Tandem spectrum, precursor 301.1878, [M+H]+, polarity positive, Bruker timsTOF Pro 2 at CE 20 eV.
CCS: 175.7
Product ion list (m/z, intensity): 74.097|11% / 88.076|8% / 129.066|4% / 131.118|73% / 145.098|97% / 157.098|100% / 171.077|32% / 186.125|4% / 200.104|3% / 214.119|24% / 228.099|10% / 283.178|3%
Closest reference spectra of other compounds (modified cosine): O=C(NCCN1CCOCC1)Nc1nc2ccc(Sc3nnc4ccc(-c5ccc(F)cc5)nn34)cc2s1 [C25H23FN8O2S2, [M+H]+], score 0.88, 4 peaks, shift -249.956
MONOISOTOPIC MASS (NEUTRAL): 300.1798
Suggest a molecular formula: C13H24N4O4
Can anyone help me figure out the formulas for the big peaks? 214.119 C9H16N3O3+; 171.077 C7H11N2O3+; 157.098 C7H13N2O2+; 145.098 C6H13N2O2+; 131.118 C6H15N2O+
Which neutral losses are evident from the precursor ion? C4H9NO (morpholine) to 214.119
Identify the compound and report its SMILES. CCN(CC)C(=O)CNC(=O)NCC(=O)N1CCOCC1
